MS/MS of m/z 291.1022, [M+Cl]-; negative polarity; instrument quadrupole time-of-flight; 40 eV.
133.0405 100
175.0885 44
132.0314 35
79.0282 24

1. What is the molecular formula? C14H16N4O
2. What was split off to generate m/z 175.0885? C4H5ClN2
3. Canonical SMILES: CCCNc1ccccc1NC(=O)c1ccnnc1
